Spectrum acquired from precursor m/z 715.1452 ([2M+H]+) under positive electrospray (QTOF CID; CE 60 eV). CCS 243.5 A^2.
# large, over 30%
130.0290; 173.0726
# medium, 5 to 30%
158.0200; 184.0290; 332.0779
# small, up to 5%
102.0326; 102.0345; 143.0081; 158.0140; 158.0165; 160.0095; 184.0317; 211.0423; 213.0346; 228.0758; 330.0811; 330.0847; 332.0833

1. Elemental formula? C18H13ClFN3O2
2. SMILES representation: N#Cc1cccc(C(=O)N2CCNC(=O)C2c2c(F)cccc2Cl)c1
3. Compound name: 3-[2-(2-chloro-6-fluorophenyl)-3-oxopiperazine-1-carbonyl]benzonitrile
